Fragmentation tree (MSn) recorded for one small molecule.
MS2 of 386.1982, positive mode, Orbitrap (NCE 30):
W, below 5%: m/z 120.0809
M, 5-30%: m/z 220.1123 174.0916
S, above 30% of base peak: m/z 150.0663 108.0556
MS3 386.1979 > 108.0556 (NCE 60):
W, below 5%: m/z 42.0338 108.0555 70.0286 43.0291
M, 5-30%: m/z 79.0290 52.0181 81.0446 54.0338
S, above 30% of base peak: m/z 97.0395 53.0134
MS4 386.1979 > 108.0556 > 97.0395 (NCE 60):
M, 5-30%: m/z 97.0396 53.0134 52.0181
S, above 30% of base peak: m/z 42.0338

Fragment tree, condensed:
C23H24N5O+ -(C18H18N2O)-> C5H6N3+
{"adduct": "[M+H]+", "formula": "C23H23N5O", "smiles": "O=C(CCNc1ncccn1)NCC(c1ccccc1)c1c[nH]c2ccccc12"}
